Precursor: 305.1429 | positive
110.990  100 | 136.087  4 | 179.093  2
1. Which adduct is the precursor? [M+H]+
2. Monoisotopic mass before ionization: 304.1358
3. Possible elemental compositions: C15H20N4OS (-0.5 ppm), C9H19F3N4O4 (-0.7 ppm), C10H23F2N2O4P (-2.4 ppm), C10H20F4N4S (+3.8 ppm); 16 CHNOPSFCl formulas within 5 ppm
4. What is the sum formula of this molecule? C15H20N4OS
5. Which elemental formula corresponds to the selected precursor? C15H21N4OS+
6. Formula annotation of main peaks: 136.087 C7H10N3+, 110.990 C5H3OS+
7. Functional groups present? amide; piperidine; thiophene
8. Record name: 4-[4-(PROPAN-2-YL)-4H-1,2,4-TRIAZOL-3-YL]-1-(THIOPHENE-2-CARBONYL)PIPERIDINE
9. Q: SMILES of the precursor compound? CC(C)n1cnnc1C1CCN(C(=O)c2cccs2)CC1
10. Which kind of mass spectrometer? Orbitrap ID-X
11. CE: NCE 60
